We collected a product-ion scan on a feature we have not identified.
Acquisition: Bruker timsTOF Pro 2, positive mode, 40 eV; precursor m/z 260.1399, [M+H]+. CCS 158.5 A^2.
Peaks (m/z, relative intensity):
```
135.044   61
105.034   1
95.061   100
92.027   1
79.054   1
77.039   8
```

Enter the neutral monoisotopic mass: 259.1321
What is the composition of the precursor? C14H18N3O2+
For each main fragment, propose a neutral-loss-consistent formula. 135.044 C8H7O2+, 95.061 C5H7N2+, 77.039 C6H5+
Annotation, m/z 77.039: C6H5+
Q: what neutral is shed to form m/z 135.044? C6H11N3
Marker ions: 135.044 = methylenedioxybenzyl or methoxybenzoyl; 77.039 = phenyl
Empirical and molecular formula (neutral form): C14H17N3O2
Equivalents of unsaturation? 8
Which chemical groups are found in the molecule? amide, methoxy, benzene ring, pyrazole
Report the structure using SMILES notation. c1ccc(OC)c(C(=O)N(C)Cc2cnn(C)c2)c1
